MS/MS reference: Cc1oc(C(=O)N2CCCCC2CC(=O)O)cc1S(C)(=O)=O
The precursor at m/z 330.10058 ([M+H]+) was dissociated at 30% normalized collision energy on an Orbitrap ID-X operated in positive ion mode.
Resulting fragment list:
msms = [(84.08068, 5, "C5H10N+"), (187.00606, 40, "C7H7O4S+"), (270.07965, 100, "C12H16NO4S+")]
